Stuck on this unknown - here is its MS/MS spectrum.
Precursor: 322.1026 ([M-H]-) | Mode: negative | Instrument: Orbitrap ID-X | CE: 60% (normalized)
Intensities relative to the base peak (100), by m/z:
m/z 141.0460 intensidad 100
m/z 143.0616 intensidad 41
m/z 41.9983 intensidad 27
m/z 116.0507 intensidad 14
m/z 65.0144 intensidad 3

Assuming [M-H]-, what neutral mass results? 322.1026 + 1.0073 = 323.1099 Da.
Elemental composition C18H17N3OS (+2.0 ppm, RDBE 12), picked from 28 formulas within 5 ppm.
Fragment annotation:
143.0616 C9H7N2-, loss of C9H9NOS
141.0460 C9H5N2-, loss of C9H11NOS
116.0507 C8H6N-, loss of C10H10N2OS
41.9983 CNO-, loss of C17H16N2S; cyanate
Bond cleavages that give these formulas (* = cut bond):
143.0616 *N=Cc1c[nH]c2ccccc12
141.0460 *N=Cc1c[nH]c2ccccc12
116.0507 *c1c[nH]c2ccccc12
In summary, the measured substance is O=C(NN=Cc1c[nH]c2ccccc12)c1csc2c1CCCC2, of composition C18H17N3OS.
